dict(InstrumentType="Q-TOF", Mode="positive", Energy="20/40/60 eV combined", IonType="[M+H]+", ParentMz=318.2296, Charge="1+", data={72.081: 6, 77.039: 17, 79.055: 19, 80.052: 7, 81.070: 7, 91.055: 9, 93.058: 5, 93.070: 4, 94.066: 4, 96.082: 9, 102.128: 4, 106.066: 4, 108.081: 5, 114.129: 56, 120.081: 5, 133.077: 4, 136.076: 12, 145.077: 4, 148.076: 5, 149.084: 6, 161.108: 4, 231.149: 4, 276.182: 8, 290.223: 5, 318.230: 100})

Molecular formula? C17H27N5O. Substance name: bis(propan-2-yl)({1-[(4,5,6,7-tetrahydro-1,2-benzoxazol-3-yl)methyl]-1H-1,2,3-triazol-4-yl}methyl)amine. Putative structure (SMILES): C1CCCc2c(Cn3cc(CN(C(C)C)C(C)C)nn3)noc21.
